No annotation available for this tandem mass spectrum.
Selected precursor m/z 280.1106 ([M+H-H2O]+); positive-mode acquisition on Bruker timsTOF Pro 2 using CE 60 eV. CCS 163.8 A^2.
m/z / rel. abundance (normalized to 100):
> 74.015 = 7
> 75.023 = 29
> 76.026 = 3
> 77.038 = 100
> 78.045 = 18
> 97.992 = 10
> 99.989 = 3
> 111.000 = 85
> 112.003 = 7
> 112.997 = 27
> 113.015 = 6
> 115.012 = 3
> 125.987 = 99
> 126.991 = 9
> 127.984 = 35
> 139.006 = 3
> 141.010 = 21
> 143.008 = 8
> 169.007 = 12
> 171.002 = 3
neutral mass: 297.1132
precursor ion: C15H19ClNO2+
fragments: 125.987 C6H3ClO+, 111.000 C6H4Cl+, 77.038 C6H5+
diagnostic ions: 77.038 = phenyl
formula: C15H20ClNO3
rdbe: 6
groups: amide; alcohol; methoxy; benzene ring; pyrrolidine; aryl chloride
name: 2-[1-(4-chloro-3-methoxybenzoyl)pyrrolidin-2-yl]propan-2-ol
smiles: COc1cc(C(=O)N2CCCC2C(C)(C)O)ccc1Cl
